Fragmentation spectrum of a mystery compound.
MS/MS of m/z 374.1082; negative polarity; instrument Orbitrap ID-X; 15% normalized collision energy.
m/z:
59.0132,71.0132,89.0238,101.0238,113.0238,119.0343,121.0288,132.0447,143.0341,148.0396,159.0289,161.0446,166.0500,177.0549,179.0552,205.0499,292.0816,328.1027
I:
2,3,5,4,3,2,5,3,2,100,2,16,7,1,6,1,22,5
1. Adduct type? [M+HCOO]-
2. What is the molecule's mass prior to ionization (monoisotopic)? 329.1111
3. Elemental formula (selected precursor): C15H20NO10-
4. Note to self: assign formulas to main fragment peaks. 292.0816 C14H14NO6-, 179.0552 C6H11O6-, 166.0500 C8H8NO3-, 161.0446 C6H9O5-, 148.0396 C8H6NO2-
5. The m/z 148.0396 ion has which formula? C8H6NO2-
6. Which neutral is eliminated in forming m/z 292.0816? CH6O4
7. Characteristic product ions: 113.0238 = hexuronic-acid or hexose ring fragment
8. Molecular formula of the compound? C14H19NO8
9. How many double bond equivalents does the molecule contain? 6
10. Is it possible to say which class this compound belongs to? Organic oxygen compounds / Organooxygen compounds
11. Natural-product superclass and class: Amino acids and Peptides > Amino acid glycosides > Cyanogenic glycosides
12. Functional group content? alcohol, nitrile, glycoside
13. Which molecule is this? Lithospermoside
14. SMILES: N#CC=C1C=CC(O)C(O)C1OC1OC(CO)C(O)C(O)C1O
15. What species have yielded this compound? Semiaquilegia adoxoides, Purshia mexicana, Tylosema fassoglense, Tylosema esculentum
